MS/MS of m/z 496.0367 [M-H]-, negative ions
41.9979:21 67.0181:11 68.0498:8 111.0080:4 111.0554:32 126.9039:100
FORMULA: C19H20IN3O5
FRAGMENTS: 41.9979 CNO-
NAME: ethyl 4-[2-(2-furoylamino)-5-iodobenzoyl]-1-piperazinecarboxylate
SMILES: CCOC(=O)N1CCN(C(=O)c2cc(I)ccc2NC(=O)c2ccco2)CC1
INSTRUMENT: Orbitrap ID-X
COLLISION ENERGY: NCE 45%
